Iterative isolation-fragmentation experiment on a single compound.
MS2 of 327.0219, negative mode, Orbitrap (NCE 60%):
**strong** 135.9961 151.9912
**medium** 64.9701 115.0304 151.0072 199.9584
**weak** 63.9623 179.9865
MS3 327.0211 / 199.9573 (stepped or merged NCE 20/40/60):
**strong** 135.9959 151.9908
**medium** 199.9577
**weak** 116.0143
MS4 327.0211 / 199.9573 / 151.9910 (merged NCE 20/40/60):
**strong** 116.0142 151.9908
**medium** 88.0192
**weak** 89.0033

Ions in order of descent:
C13H12ClN2O4S-, minus C6H9NO2 gives C7H3ClNO2S-, minus OS gives C7H3ClNO-
Adduct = [M-H]-
Formula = C13H13ClN2O4S
Smiles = CC1CN(S(=O)(=O)c2ccc(C#N)c(Cl)c2)CC1C(=O)O
